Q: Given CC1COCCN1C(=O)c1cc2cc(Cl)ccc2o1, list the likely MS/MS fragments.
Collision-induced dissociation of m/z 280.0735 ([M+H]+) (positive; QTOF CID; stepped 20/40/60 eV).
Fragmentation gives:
178.990, 999 (C9H4ClO2+) / 123.000, 664 (C7H4Cl+) / 280.074, 314 (C14H15ClNO3+) / 189.053, 168 / 222.032, 93 (C11H9ClNO2+)
